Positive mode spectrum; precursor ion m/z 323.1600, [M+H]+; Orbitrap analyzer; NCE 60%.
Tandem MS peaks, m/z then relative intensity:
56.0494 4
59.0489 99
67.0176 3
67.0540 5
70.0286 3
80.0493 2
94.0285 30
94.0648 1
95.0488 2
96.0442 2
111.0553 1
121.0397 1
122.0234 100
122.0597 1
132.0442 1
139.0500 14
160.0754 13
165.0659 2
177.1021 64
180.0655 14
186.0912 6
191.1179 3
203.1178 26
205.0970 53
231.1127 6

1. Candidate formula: C16H22N2O5
2. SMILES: O=C(OC)C1(NC(=O)c2ccnc(OCCOC)c2)CCCC1
